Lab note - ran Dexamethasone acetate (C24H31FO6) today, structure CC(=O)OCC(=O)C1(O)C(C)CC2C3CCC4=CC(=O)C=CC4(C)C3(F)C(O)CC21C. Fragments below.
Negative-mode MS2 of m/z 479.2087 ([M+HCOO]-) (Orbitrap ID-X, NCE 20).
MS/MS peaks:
s [> 30 %] at m/z 44.9978; 59.0134.
m [5–30 %] at m/z 353.1745; 361.1807; 373.1807; 433.2018.
w [≤ 5 %] at m/z 101.0240; 391.1908; 413.1956.
